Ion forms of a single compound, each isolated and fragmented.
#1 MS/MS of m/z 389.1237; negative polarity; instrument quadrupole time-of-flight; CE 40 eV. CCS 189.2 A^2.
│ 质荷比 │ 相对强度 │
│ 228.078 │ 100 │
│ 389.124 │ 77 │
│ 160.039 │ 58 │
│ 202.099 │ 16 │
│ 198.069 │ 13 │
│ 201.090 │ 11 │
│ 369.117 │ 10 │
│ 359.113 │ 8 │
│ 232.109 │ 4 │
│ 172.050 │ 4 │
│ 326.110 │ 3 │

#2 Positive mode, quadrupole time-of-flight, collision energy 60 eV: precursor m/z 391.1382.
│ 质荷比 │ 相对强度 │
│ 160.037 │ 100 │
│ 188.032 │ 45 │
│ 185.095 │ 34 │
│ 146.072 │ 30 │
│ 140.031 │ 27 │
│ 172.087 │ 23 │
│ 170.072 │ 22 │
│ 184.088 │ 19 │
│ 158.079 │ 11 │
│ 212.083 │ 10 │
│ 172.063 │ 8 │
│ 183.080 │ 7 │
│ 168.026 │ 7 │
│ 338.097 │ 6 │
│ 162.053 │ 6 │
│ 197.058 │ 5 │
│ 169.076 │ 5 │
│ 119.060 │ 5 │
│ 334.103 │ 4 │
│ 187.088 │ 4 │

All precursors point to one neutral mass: 390.1310 from 389.1237 as [M-H]-, 390.1309 from 391.1382 as [M+H]+.
Q: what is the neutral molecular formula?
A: C19H17F3N4O2
Q: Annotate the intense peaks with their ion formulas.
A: from the [M-H]- precursor, 369.117 C19H15F2N4O2-, 359.113 C18H14F3N4O-, 228.078 C12H10N3O2-, 202.099 C11H12N3O-, 160.039 C7H5F3N-
Q: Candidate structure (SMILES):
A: Cc1ncc(C(F)(F)F)cc1C(=O)Nc1ccc2[nH]c(C3CCCO3)nc2c1
